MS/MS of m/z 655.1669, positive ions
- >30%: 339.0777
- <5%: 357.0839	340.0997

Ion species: [2M+Na]+
Neutral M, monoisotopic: 316.0882
Which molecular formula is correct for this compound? C16H16N2O3S
Which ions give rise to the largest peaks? 339.0777 C16H16N2NaO3S+
Instrument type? Bruker timsTOF Pro 2
Collision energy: 20 eV
CCS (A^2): 205.0
